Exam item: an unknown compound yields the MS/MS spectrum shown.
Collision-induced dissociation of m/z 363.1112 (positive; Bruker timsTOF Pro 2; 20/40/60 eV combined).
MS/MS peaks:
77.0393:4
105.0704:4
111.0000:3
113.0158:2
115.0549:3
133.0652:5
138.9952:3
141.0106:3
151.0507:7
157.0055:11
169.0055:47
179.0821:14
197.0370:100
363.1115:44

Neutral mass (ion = [M+H]+): 363.1112 - 1.0073 = 362.1039 Da.
Accurate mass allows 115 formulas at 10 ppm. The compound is C18H19ClN2O4 (+1.6 ppm, 10 rings plus double bonds).
Assigned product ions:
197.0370 C10H10ClO2+, loss of C8H10N2O2
179.0821 C9H11N2O2+, loss of C9H9ClO2
169.0055 C8H6ClO2+, loss of C10H14N2O2
157.0055 C7H6ClO2+, loss of C11H14N2O2
151.0507 C7H7N2O2+, loss of C11H13ClO2
138.9952 C7H4ClO+, loss of C11H16N2O3
133.0652 C9H9O+, loss of C9H11ClN2O3
105.0704 C8H9+, loss of C10H11ClN2O4
77.0393 C6H5+, loss of C12H15ClN2O4; phenyl
These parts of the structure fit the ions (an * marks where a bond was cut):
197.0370 *Cc1cc(Cl)c2c(c1)OCCCO2
179.0821 *CNc1ccc(C(=O)OCC)cn1
Answer: ethyl 6-{[(9-chloro-3,4-dihydro-2H-1,5-benzodioxepin-7-yl)methyl]amino}pyridine-3-carboxylate; C18H19ClN2O4; CCOC(=O)c1ccc(NCc2cc(Cl)c3c(c2)OCCCO3)nc1
Be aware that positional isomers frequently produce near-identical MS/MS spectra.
